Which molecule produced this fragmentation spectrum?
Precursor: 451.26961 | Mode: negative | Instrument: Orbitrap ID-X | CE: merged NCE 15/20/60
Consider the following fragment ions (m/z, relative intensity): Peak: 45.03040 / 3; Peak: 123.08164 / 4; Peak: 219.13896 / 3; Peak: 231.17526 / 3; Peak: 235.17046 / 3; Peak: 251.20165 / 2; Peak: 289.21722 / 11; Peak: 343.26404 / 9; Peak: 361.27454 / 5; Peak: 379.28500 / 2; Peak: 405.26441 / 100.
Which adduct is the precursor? [M+HCOO]-. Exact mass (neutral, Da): 406.2719. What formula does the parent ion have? C25H39O7-. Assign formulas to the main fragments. 405.26441 C24H37O5-, 343.26404 C23H35O2-, 289.21722 C19H29O2-. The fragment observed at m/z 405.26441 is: C24H37O5-. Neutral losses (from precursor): CH2O2 (formic acid from the adduct) to 405.26441. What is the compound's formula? C24H38O5. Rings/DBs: 6. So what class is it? Lipids and lipid-like molecules / Steroids and steroid derivatives. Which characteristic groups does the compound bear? carboxylic acid; ketone; alcohol; steroid-type tetracycle. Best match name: 3alpha,12alpha-Dihydroxy-7-ketocholanic acid. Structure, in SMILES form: CC(CCC(=O)O)C1CCC2C3C(=O)CC4CC(O)CCC4(C)C3CC(O)C12C.
